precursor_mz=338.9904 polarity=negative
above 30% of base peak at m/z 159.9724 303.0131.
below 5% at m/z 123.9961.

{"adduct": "[M+Cl]-", "formula": "C12H14Cl2N2OS", "fragments": "303.0131 C12H13Cl2N2OS-; 159.9724 C6H4Cl2N-", "name": "N-(3,4-dichlorophenyl)-N'-(tetrahydro-2-furanylmethyl)thiourea", "smiles": "c1(Cl)cc(NC(=S)NCC2CCCO2)ccc1Cl", "instrument": "Orbitrap ID-X, MSn scans merged into one pseudo-MS2", "collision_energy": "NCE 15/20/40/60 merged"}
